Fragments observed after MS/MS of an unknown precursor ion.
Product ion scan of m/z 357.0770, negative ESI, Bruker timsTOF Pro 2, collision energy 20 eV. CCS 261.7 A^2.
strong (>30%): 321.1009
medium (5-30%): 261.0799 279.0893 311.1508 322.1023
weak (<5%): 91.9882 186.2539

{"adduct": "[M+Cl]-", "formula": "C16H19ClN2O3", "smiles": "CC(=O)N1CC(O)CC1C(=O)NC1(c2cccc(Cl)c2)CC1"}
